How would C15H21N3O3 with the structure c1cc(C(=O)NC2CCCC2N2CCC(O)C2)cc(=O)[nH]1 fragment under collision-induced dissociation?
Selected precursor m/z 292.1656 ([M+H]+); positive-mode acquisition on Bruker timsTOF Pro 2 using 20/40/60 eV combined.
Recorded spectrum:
292.1660 Th / 100
205.0977 Th / 86
154.1235 Th / 3
139.0505 Th / 54
122.0240 Th / 54
121.0389 Th / 4
111.0557 Th / 15
94.0290 Th / 26
93.0446 Th / 6
88.0758 Th / 8
70.0652 Th / 3
70.0289 Th / 3
67.0544 Th / 8
67.0185 Th / 2
66.0341 Th / 5
Ion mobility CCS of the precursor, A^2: 171.9
